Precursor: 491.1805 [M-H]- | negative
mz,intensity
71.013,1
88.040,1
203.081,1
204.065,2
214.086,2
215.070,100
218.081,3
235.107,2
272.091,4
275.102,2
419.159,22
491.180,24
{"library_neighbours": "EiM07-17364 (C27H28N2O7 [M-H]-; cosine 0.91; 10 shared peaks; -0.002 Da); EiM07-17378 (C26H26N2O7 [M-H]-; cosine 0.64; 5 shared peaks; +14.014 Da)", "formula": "C27H28N2O7", "fragments": "419.159 C24H23N2O5-; 272.091 C15H14NO4-; 215.070 C13H11O3-", "groups": "carboxylic acid; amide; benzene ring", "smiles": "Cc1cc(OCC(=O)NC(Cc2ccccc2)C(=O)NCCC(=O)O)c2c3c(c(=O)oc2c1)CCC3", "name": "EiM07-17368", "instrument": "Orbitrap ID-X", "collision_energy": "NCE 20%"}
